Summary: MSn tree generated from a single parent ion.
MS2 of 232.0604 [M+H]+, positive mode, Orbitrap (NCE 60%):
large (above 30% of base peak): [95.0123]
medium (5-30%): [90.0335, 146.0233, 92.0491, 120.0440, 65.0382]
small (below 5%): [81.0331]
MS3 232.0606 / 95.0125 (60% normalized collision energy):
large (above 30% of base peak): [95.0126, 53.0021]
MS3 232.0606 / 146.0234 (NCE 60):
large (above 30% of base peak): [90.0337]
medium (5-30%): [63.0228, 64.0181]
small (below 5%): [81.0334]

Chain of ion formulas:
C12H10NO4+, minus C7H7NO2 gives C5H3O2+
C12H10NO4+, minus C4H6O2 gives C8H4NO2+
formula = C12H9NO4
smiles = O=C(Nc1ccccc1C(=O)O)c1ccco1
name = 2-(furan-2-amido)benzoic acid
